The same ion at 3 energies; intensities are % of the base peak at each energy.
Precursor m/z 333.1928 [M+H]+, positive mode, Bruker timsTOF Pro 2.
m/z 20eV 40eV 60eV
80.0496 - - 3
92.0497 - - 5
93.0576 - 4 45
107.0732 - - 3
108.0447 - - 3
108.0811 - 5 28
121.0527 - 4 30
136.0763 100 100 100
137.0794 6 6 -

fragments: 136.0763 C8H10NO+, 108.0811 C7H10N+, 93.0576 C6H7N+
formula: C17H24N4O3
smiles: CCc1c(C(=O)NCC2CC(c3nc(C)no3)CC2O)ccn1C
